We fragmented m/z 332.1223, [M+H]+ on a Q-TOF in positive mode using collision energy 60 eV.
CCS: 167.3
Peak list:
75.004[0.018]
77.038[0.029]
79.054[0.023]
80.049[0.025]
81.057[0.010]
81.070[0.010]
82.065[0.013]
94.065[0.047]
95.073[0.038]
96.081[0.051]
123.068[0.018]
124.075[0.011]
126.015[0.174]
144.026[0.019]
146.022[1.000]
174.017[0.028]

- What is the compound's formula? C14H16F3N3O3
- Output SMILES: NC(=O)CC1(O)CCCN(C(=O)c2cccc(C(F)(F)F)n2)C1
